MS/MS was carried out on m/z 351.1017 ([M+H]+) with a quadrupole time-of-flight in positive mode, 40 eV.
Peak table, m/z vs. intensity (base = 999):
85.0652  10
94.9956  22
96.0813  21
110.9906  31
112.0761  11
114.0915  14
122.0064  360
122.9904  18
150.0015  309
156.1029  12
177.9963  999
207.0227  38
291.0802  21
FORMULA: C16H18N2O5S
SMILES: O=C(O)CCN(CC1CCCO1)C(=O)c1ncoc1-c1cccs1
NAME: 3-{N-[(oxolan-2-yl)methyl]-1-[5-(thiophen-2-yl)-1,3-oxazol-4-yl]formamido}propanoic acid
